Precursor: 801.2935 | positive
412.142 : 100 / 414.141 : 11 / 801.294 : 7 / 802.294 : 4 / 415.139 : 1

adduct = [2M+Na]+
neutral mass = 389.1522
formula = C18H23N5O3S
instrument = Bruker timsTOF Pro 2
collision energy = 20 eV
ccs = 274.2
